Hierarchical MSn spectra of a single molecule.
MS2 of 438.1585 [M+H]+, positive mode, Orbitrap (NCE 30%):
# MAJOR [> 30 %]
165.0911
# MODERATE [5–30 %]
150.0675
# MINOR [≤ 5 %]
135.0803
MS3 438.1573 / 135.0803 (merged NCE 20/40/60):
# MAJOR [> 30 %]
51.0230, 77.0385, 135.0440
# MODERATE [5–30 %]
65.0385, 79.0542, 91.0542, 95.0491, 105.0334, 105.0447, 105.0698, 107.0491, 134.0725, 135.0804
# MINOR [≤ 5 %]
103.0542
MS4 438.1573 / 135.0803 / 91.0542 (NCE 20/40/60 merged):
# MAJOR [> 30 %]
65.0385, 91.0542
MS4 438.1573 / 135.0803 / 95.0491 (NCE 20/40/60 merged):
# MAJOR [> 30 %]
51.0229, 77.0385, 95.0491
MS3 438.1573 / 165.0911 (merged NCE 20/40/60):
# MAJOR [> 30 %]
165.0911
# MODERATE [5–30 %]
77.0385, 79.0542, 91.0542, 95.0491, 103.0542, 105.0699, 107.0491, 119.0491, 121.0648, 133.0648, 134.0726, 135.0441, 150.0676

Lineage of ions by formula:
C22H21FN5O4+, minus C13H10FN5O3 gives C9H11O+, minus C2H4O gives C7H7+
C22H21FN5O4+, minus C13H10FN5O3 gives C9H11O+, minus C3H4 gives C6H7O+
C22H21FN5O4+, minus C12H8FN5O2 gives C10H13O2+
Question: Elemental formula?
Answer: C22H20FN5O4
Question: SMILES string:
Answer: COc1ccc(CCNc2ncc3c(=O)n(-c4cccc(F)c4)c(=O)[nH]c3n2)cc1OC
